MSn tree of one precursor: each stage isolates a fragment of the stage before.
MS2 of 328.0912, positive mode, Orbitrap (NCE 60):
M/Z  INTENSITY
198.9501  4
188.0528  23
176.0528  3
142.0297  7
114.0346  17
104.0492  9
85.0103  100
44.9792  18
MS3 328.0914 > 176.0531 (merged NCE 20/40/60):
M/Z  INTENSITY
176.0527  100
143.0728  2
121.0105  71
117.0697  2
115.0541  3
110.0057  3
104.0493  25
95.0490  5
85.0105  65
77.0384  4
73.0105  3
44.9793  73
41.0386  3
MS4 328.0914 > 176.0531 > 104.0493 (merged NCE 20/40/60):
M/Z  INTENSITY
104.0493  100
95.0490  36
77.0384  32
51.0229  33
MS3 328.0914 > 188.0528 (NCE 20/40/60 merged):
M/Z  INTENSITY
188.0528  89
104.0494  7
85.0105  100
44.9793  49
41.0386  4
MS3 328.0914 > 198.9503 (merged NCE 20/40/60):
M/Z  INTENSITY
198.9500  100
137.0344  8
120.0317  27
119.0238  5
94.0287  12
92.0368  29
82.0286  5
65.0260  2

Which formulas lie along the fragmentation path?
C17H15FN3OS+ -(C7H5FN2O)-> C10H10NS+
C17H15FN3OS+ -(C6H5FN2O)-> C11H10NS+
Q: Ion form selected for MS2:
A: [M+H]+
Q: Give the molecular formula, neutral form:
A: C17H14FN3OS
Q: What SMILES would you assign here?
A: n1c(CCNC(=O)c2ccc(F)cn2)csc1-c1ccccc1
